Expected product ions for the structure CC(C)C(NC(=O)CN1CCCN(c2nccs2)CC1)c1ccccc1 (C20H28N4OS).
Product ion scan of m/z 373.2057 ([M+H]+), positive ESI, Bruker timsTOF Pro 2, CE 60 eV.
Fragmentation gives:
data = [(91.055,100,"C7H7+"),(153.049,74,"C7H9N2S+"),(113.018,33,"C4H5N2S+"),(141.049,27,"C6H9N2S+"),(127.033,17,"C5H7N2S+"),(151.033,16,"C7H7N2S+"),(111.002,10,"C4H3N2S+"),(105.071,7),(139.033,6,"C6H7N2S+"),(100.022,5),(86.006,4,"C3H4NS+"),(125.017,4,"C5H5N2S+"),(138.025,3,"C6H6N2S+"),(196.091,3,"C9H14N3S+"),(70.066,3,"C4H8N+"),(111.093,2,"C6H11N2+"),(96.082,2,"C6H10N+")]
